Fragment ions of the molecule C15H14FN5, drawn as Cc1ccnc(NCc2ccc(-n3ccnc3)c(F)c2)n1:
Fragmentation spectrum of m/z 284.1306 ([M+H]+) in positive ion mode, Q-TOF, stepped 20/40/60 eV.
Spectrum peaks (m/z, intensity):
101.0392|4
107.0296|4
108.0374|5
121.0455|2
122.0529|3
148.0563|23
155.0609|5
156.0684|6
175.0671|23
176.0748|54
284.1315|100
